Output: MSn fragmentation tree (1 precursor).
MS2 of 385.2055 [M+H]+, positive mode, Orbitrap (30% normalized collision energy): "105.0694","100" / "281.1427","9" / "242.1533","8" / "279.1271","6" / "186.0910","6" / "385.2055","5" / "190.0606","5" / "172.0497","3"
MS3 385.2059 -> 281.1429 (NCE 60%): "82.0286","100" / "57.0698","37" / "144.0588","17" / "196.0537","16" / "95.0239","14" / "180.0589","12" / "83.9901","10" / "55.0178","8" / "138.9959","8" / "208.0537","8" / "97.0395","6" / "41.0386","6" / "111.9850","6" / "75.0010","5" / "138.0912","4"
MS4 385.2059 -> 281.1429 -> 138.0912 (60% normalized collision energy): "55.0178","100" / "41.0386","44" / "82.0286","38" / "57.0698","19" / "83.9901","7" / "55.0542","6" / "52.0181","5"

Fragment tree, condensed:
C21H29N4OS+ -(C8H8)-> C13H21N4OS+
1. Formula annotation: C21H28N4OS
2. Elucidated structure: Cc1ccc(CN(Cc2cc(=O)n3nc(C(C)C)sc3n2)CC(C)C)cc1
